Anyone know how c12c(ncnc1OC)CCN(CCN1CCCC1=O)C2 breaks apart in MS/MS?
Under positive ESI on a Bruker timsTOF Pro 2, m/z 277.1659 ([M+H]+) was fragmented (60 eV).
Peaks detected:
	68.050/0.13
	69.034/0.32
	82.065/0.05
	84.081/0.31
	94.065/0.02
	96.044/0.16
	112.076/1.00
	137.071/0.09
Collision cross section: 164.6
